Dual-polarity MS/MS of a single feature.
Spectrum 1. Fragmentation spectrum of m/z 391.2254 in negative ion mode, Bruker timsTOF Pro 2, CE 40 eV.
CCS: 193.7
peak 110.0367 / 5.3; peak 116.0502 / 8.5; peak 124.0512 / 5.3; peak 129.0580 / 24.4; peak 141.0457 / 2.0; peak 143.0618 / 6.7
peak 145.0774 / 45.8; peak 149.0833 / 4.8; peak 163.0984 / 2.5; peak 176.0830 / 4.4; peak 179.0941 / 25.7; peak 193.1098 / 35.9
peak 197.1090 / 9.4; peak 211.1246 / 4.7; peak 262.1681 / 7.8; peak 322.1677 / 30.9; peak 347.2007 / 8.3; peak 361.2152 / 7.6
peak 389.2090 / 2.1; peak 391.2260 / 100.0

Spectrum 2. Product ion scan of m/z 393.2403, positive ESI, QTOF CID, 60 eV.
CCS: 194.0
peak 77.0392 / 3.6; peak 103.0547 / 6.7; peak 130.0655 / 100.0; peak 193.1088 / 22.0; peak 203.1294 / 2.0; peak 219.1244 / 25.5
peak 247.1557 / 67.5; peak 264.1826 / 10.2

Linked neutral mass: 392.2327 from 391.2254 as [M-H]-; 392.2330 from 393.2403 as [M+H]+
{"formula": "C22H28N6O", "fragments": "from the [M-H]- precursor, 322.1677 C18H20N5O-, 193.1098 C9H13N4O-, 179.0941 C8H11N4O-, 145.0774 C9H9N2-, 129.0580 C9H7N-", "smiles": "c1cc(CNC2CCCN(c3cc(N4CCOCC4)ncn3)C2)c2[nH]ccc2c1", "name": "N-[(1H-indol-7-yl)methyl]-1-[6-(morpholin-4-yl)pyrimidin-4-yl]piperidin-3-amine"}
